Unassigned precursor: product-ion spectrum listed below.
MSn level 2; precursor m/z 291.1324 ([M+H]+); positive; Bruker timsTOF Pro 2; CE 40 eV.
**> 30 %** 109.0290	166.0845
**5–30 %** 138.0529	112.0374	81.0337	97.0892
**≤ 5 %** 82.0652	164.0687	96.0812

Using [M+H]+, the arithmetic 291.1324 - 1.0073 gives 290.1251 Da for M.
Of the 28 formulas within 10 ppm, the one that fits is C13H17F3N2O2 (+3.1 ppm, RDBE 5).
Fragment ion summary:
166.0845 C7H11F3N+, loss of C6H7NO2
138.0529 C5H7F3N+, loss of C8H11NO2
112.0374 C3H5F3N+, loss of C10H13NO2
109.0290 C6H5O2+, loss of C7H13F3N2
97.0892 C6H11N+, loss of C7H7F3NO2
81.0337 C5H5O+, loss of C8H13F3N2O
Here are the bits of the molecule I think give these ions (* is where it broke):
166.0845 *C1CCC(C(F)(F)F)N(C)C1
112.0374 *C(N(*)C)C(F)(F)F
109.0290 *C(=O)c1coc(C)c1
97.0892 *C1CCC(*)N(C)C1
Everything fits 5-methyl-N-[1-methyl-6-(trifluoromethyl)piperidin-3-yl]furan-3-carboxamide, C13H17F3N2O2, SMILES Cc1cc(C(=O)NC2CCC(C(F)(F)F)N(C)C2)co1.
